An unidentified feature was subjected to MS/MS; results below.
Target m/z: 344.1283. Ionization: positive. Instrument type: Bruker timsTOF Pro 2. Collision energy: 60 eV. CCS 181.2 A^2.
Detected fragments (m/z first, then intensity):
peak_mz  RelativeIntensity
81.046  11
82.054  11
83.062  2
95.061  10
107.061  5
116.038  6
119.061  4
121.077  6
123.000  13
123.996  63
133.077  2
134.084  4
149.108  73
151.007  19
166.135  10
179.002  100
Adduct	[M+H]+
Formula	C17H18ClN5O
Smiles	O=C(c1n[nH]c2ccc(Cl)cc12)N1CCC(Cc2ncc[nH]2)CC1
